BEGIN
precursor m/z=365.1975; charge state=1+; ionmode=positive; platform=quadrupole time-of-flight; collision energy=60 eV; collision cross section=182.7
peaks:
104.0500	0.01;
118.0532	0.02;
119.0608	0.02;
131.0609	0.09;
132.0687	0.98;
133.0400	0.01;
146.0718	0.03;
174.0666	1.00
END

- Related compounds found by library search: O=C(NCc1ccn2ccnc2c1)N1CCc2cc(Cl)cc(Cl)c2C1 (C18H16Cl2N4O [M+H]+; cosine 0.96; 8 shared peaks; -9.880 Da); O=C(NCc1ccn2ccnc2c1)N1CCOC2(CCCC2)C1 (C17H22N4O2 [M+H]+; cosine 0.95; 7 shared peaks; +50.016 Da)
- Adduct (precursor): [M+H]+
- Mass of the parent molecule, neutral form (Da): 364.1899
- Formula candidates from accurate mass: C15H29ClF4N2O (-0.6 ppm), C21H24N4O2 (+0.8 ppm), C13H25F5N4O2 (+1.3 ppm), C15H26F2N4O4 (-5.5 ppm); 49 CHNOPSFCl formulas within 10 ppm
- Anyone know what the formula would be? C21H24N4O2
- Fragment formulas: 174.0666 C9H8N3O+; 132.0687 C8H8N2+; 131.0609 C8H7N2+
- Suggested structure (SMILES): O=C(NCc1ccn2ccnc2c1)N1CCOC(CCc2ccccc2)C1
- What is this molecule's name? N-({imidazo[1,2-a]pyridin-7-yl}methyl)-2-(2-phenylethyl)morpholine-4-carboxamide
